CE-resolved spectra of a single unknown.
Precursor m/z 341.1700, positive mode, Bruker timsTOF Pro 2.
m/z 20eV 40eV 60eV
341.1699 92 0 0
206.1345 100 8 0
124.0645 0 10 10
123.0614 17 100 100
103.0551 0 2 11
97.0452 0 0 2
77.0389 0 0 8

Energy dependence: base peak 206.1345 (C13H17FN+) at low CE -> 123.0614 (C8H8F+) at high CE.
Adduct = [M+H]+
Fragments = 206.1345 C13H17FN+, 123.0614 C8H8F+
Formula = C17H25FN2O2S
Smiles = Cc1cc(CN2CCC(N3CCS(=O)(=O)CC3)CC2)ccc1F
Name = 4-{1-[(4-fluoro-3-methylphenyl)methyl]piperidin-4-yl}-1lambda6-thiomorpholine-1,1-dione
